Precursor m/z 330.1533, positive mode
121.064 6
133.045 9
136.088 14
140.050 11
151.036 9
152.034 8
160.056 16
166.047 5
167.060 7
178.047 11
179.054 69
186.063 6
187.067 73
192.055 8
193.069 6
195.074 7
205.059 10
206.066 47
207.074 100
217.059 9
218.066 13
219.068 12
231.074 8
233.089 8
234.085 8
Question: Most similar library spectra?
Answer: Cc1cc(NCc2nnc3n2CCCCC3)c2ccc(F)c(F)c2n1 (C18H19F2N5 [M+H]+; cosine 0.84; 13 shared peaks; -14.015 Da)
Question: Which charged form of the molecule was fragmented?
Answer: [M+H]+
Question: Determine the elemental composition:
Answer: C17H17F2N5
Question: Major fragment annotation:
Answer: 218.066 C12H8F2N2+, 207.074 C11H9F2N2+, 206.066 C11H8F2N2+, 187.067 C11H8FN2+, 179.054 C10H7F2N+, 160.056 C10H7FN+, 140.050 C10H6N+, 136.088 C7H10N3+
Question: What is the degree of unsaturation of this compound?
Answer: 11
Question: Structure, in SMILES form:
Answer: Cc1cc(N2CCCC2c2nncn2C)c2ccc(F)c(F)c2n1
Question: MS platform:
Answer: Bruker timsTOF Pro 2
Question: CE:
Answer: 60 eV
Question: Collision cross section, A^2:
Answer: 172.2
